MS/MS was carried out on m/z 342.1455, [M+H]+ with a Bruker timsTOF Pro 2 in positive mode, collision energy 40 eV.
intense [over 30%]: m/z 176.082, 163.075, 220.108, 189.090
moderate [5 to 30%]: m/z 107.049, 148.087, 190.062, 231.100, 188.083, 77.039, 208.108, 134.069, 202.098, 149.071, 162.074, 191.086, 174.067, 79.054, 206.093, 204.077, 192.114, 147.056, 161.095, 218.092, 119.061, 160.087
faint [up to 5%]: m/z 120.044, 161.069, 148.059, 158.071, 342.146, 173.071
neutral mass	341.1376
precursor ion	C18H20N3O4+
formula	C18H19N3O4
rdbe	11
smiles	Cc1occc1-c1cc(NC(=O)COc2ccccc2)n(CCO)n1
